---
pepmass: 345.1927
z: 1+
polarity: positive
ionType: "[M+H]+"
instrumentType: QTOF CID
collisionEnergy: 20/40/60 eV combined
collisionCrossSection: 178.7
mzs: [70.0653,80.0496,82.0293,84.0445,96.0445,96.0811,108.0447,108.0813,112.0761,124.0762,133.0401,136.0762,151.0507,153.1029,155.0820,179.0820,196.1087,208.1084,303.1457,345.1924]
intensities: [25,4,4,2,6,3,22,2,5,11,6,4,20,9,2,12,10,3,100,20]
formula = C18H24N4O3
groups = urea; pyridine; pyrrolidine
smiles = Cc1cc(C2CCCN2C(=O)NCc2ccc(OC(C)C)nc2)on1
